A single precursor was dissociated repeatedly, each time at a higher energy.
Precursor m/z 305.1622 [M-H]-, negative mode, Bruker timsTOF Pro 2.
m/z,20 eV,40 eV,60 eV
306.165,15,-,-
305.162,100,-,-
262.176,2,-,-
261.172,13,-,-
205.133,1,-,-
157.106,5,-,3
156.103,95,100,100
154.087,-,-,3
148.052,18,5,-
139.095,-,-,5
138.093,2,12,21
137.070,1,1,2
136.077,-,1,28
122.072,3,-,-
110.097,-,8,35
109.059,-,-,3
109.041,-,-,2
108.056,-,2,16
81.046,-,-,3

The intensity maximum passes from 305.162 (C15H21N4O3-) at low energy to 156.103 (C8H14NO2-) at high energy.
{"fragments": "261.172 C14H21N4O-, 156.103 C8H14NO2-, 148.052 C7H6N3O-, 138.093 C8H12NO-, 136.077 C8H10NO-, 110.097 C7H12N-, 108.056 C5H6N3-", "formula": "C15H22N4O3", "smiles": "O=C(O)CCC1CCCCN1C(=O)Cn1cc(C2CC2)nn1"}
